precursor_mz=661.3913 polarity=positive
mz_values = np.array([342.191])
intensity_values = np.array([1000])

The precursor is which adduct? [2M+Na]+. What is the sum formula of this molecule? C16H25N5O2. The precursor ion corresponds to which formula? C32H50N10NaO4+. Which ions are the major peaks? 342.191 C16H25N5NaO2+. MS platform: Bruker timsTOF Pro 2. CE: 40 eV. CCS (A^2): 271.2.
